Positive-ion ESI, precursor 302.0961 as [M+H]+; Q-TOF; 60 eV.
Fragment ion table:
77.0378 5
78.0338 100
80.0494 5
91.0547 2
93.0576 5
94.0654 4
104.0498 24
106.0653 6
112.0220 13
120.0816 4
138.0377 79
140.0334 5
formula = C15H15N3O2S
groups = amide; thioether; benzene ring; pyridine
smiles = CC(Sc1ccccn1)C(=O)Nc1ccc(C(N)=O)cc1
name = 4-[2-(pyridin-2-ylsulfanyl)propanamido]benzamide
